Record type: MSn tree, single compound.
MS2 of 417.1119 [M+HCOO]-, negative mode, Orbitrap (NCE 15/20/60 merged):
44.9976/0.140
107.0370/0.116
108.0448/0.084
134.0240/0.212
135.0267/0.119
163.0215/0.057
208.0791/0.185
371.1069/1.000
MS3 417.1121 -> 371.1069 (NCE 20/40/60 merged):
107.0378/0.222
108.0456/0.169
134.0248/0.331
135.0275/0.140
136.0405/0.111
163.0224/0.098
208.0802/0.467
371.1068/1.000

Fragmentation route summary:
C20H21N2O6S- -(CH2O2)-> C19H19N2O4S-
- Top-ranked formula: C19H20N2O4S
- Structural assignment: c1c(C(=O)N(C)C)sc2c1CC(C(=O)Nc1ccc3c(c1)OCO3)CC2
- What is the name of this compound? N5-(2H-1,3-BENZODIOXOL-5-YL)-N2,N2-DIMETHYL-4,5,6,7-TETRAHYDRO-1-BENZOTHIOPHENE-2,5-DICARBOXAMIDE
